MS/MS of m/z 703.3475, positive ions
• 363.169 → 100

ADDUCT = [2M+Na]+
NEUTRAL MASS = 340.1787
FORMULA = C20H24N2O3
PRECURSOR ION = C40H48N4NaO6+
RDBE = 10
INSTRUMENT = Bruker timsTOF Pro 2
COLLISION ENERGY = 20/40/60 eV combined
CCS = 273.2
